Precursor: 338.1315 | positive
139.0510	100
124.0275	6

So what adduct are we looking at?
[M+H]+
Neutral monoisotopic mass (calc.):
337.1238
Candidate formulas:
C11H23N5O3S2 (0.0 ppm), C16H17F2N3O3 (+1.3 ppm), C13H24ClN3O3S (+4.5 ppm), C14H14F3N7 (-6.1 ppm); 61 CHNOPSFCl formulas within 10 ppm
Assigned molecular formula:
C16H17F2N3O3
Which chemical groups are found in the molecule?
amide, alcohol, methoxy, benzene ring, pyrrolidine, pyrazole, aryl fluoride
Chemical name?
5-(3,4-difluorophenyl)-1-(5-methoxy-1-methyl-1H-pyrazole-3-carbonyl)pyrrolidin-3-ol
Propose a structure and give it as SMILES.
COc1cc(C(=O)N2CC(O)CC2c2ccc(F)c(F)c2)nn1C
MS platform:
Bruker timsTOF Pro 2
Which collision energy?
40 eV
Collision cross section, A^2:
172.6
